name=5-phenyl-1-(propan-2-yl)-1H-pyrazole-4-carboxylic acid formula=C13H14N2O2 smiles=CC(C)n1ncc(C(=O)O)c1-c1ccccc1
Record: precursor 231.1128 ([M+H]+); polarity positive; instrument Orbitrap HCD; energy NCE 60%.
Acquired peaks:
BIG PEAKS (>30%): 116.049 / 144.044 / 171.055 [C10H7N2O+]. MID-SIZE PEAKS (5-30%): 41.038 [C3H5+] / 43.054 [C3H7+] / 77.038 [C6H5+] / 89.038 / 95.049 / 104.049 / 115.054 / 128.049 [C9H6N+] / 130.028 / 134.060 / 143.060 [C9H7N2+]. SMALL PEAKS (<5%): 91.054 / 105.044 [C6H5N2+] / 118.065 / 142.052 [C9H6N2+] / 154.028 [C10H4NO+].
